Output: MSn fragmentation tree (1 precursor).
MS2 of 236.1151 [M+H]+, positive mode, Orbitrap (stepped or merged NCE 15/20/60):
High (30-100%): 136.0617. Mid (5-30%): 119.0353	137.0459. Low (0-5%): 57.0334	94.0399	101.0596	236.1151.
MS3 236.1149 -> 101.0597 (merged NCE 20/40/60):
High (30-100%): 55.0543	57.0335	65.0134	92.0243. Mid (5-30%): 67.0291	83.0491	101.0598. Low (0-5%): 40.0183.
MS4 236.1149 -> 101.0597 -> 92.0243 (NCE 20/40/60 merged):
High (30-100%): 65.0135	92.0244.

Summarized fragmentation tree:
C10H14N5O2+ -(C5H5N5)-> C5H9O2+
formula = C10H13N5O2
smiles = CC1OC(n2cnc3c(N)ncnc32)CC1O
name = 2',5'-Dideoxyadenosine
